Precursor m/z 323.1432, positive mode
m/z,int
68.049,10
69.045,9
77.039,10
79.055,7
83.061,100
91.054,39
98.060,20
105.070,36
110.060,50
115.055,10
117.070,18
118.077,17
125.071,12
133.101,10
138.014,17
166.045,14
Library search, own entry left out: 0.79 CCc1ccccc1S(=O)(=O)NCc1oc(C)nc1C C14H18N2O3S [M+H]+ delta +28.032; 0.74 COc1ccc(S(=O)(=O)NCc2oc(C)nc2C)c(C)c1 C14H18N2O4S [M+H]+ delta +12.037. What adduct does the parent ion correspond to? [M+H]+. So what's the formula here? C16H22N2O3S. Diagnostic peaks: 77.039 = phenyl. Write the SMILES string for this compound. Cc1nc(C)c(CNS(=O)(=O)c2ccc(C(C)(C)C)cc2)o1. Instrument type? Bruker timsTOF Pro 2. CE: 60 eV. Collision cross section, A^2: 184.1.
